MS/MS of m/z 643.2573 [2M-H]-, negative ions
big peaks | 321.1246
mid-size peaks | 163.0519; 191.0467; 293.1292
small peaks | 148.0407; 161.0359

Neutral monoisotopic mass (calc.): 322.1317. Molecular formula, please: C19H18N2O3. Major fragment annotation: 321.1246 C19H17N2O3-, 293.1292 C18H17N2O2-, 191.0467 C9H7N2O3-, 163.0519 C8H7N2O2-, 148.0407 C8H6NO2-. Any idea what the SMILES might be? CC1(NC(=O)c2ccc3c(c2)NC(=O)CO3)Cc2ccccc2C1. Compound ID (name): N-(2-methyl-2,3-dihydro-1H-inden-2-yl)-3-oxo-3,4-dihydro-2H-1,4-benzoxazine-6-carboxamide. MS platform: Bruker timsTOF Pro 2. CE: 60 eV. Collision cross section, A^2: 265.4.
